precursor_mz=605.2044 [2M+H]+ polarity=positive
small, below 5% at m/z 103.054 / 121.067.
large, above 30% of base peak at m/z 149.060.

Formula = C17H18O3S
Fragments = 149.060 C9H9O2+
Groups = benzene ring
Smiles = Cc1ccccc1CS(=O)Cc1cccc2c1OCCO2
Instrument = Bruker timsTOF Pro 2
Collision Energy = 60 eV
Ccs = 236.2
